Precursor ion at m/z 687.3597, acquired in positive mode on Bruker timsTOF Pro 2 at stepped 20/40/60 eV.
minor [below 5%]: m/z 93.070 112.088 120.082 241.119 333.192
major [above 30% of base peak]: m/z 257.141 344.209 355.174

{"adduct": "[2M+Na]+", "formula": "C17H24N4O3", "fragments": "355.174 C17H24N4NaO3+; 257.141 C14H17N4O+", "smiles": "COCCN(CCN(C)C)C(=O)c1coc(-c2ccnc(C)c2)n1"}
